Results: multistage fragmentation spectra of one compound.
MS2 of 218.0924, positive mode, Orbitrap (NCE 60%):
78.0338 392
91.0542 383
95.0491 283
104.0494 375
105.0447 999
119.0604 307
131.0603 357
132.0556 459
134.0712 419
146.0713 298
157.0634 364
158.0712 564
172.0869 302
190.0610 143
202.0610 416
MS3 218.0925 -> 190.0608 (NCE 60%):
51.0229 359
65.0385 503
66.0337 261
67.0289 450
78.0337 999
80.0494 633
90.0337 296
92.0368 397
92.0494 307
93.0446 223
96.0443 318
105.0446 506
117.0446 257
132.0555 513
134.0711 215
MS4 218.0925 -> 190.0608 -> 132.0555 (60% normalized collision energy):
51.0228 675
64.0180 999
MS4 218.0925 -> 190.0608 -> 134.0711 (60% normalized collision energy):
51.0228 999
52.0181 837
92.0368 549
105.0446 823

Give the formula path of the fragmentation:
C11H12N3O2+ -(C2H4)-> C9H8N3O2+ -(C2H2O2)-> C7H6N3+
C11H12N3O2+ -(C2H4)-> C9H8N3O2+ -(C2O2)-> C7H8N3+
- The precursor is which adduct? [M+H]+
- what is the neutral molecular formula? C11H11N3O2
- 2D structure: C(=O)(O)c1cc(C2CC2)nc2c1cnn2C
